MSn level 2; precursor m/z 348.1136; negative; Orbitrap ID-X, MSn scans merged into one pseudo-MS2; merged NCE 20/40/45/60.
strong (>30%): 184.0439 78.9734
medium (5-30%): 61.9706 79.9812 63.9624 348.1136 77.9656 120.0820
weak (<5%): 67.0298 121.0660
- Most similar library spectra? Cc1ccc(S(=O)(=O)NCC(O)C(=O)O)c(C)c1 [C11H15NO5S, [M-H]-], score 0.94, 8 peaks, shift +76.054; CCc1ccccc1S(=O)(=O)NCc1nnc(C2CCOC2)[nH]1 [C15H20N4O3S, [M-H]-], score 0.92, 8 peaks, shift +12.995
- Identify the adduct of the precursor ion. [M-H]-
- Formula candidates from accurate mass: C15H19N5O3S (0.0 ppm), C14H27Cl2F2NS (-0.2 ppm), C16H25Cl2NO3 (-0.8 ppm), C15H17ClFN7 (-2.6 ppm), C10H14F3N9O2 (-3.9 ppm); 41 CHNOPSFCl formulas within 5 ppm
- Give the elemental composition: C15H19N5O3S
- Write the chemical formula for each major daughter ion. 184.0439 C8H10NO2S-; 78.9734 HNO2S-; 61.9706 NOS-
- What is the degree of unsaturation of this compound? 9
- Canonical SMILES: Cc1ccc(S(=O)(=O)NCc2nnc3n2CCN(C)C3=O)c(C)c1
